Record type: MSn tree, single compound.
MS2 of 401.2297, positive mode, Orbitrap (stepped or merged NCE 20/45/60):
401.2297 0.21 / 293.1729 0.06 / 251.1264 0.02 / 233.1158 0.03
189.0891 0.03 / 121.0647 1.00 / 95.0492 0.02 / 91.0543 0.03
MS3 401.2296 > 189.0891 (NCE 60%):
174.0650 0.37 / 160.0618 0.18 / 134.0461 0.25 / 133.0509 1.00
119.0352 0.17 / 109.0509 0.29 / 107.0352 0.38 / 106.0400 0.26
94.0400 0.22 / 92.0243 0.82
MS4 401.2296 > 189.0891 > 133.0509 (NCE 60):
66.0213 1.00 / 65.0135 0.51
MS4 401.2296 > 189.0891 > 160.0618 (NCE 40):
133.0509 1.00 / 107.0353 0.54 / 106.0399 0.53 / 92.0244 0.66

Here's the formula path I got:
C20H29N6O3+ -(C12H20O3)-> C8H9N6+ -(C2H4N2)-> C6H5N4+
C20H29N6O3+ -(C12H20O3)-> C8H9N6+ -(CH3N)-> C7H6N5+
What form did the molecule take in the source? [M+H]+. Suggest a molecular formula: C20H28N6O3. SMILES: COc1ccc(CNc2nc(N(CCO)CCO)nc3c2ncn3C(C)C)cc1.
